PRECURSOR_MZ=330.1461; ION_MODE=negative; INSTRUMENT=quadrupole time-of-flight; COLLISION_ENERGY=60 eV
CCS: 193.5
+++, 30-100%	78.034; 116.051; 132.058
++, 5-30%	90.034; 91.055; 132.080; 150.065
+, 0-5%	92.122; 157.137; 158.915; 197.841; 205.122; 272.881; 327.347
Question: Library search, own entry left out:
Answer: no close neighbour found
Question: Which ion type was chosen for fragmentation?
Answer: [M+HCOO]-
Question: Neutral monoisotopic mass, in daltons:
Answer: 285.1477
Question: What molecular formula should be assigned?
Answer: C16H19N3O2
Question: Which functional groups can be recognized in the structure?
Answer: alcohol; urea; benzene ring; pyridine
Question: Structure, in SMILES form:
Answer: O=C(NCc1ccncc1)NC(CO)Cc1ccccc1
